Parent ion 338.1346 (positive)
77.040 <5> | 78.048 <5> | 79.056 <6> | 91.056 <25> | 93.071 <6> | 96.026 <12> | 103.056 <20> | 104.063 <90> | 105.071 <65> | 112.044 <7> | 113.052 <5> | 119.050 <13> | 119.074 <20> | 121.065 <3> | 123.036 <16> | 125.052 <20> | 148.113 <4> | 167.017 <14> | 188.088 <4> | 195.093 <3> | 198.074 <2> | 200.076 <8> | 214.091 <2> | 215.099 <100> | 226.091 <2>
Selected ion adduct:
[M+H]+
Give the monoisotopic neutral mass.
337.1260
Based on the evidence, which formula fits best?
C16H20FN3O2S
Fragmentation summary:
215.099 C13H12FN2+; 167.017 C8H7O2S+; 125.052 C6H6FN2+; 123.036 C6H4FN2+; 96.026 C5H3FN+
Can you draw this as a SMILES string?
CC(C)NS(=O)(=O)Cc1ccc(CNc2ncccc2F)cc1
MS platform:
Bruker timsTOF Pro 2
Collision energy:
40 eV
CCS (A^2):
173.9
